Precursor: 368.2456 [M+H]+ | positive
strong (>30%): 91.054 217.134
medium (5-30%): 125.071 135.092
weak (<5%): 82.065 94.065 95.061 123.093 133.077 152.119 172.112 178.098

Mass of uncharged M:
367.2372
Candidate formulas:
C21H29N5O (+3.0 ppm), C17H34FNO6 (+3.6 ppm), C13H33N7O3S (+4.8 ppm), C19H39Cl2NO (-6.9 ppm), C13H28F3N9 (-9.9 ppm); 23 CHNOPSFCl formulas within 10 ppm
What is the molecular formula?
C21H29N5O
Major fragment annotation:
217.134 C13H17N2O+, 135.092 C8H11N2+, 91.054 C7H7+
Output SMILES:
Cn1cc(C2CCN(C(=O)NCC3CCN(Cc4ccccc4)C3)C2)cn1
MS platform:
Bruker timsTOF Pro 2
Energy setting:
40 eV
Collision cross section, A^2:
188.9
